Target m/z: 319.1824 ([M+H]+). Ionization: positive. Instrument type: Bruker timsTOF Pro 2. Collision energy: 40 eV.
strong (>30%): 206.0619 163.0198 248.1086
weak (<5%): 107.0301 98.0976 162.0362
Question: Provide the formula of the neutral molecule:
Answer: C18H23FN2O2
Question: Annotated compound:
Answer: 7-fluoro-N-propyl-N-[2-(pyrrolidin-1-yl)ethyl]-1-benzofuran-2-carboxamide
Question: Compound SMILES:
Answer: CCCN(CCN1CCCC1)C(=O)c1cc2cccc(F)c2o1
